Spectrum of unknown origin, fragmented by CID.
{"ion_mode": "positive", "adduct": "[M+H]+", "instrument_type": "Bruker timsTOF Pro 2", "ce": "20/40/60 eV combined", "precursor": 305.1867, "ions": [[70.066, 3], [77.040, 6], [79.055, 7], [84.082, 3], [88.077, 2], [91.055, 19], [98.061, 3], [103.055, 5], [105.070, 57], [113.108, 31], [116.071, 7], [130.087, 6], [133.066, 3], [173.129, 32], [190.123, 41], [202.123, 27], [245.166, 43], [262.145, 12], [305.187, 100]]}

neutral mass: 304.1787
precursor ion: C17H25N2O3+
fragments: 262.145 C15H20NO3+; 245.166 C15H21N2O+; 202.123 C13H16NO+; 190.123 C12H16NO+; 173.129 C8H17N2O2+; 113.108 C6H13N2+; 105.070 C8H9+; 91.055 C7H7+
neutral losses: C2H4O2 (acetic acid) to 245.166
diagnostic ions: 91.055 = benzyl/tropylium; 77.040 = phenyl
formula: C17H24N2O3
rdbe: 7
groups: carboxylic acid, amide, tertiary amine, benzene ring
smiles: O=C(O)CCN1CCCN(C(=O)CCc2ccccc2)CC1
